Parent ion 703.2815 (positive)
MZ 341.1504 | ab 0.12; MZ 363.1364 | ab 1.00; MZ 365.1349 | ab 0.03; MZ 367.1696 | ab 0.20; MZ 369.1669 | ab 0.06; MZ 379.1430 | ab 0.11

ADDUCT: [2M+Na]+
FORMULA: C16H24N2O4S
INSTRUMENT: Bruker timsTOF Pro 2
COLLISION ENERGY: 20 eV
CCS: 251.8
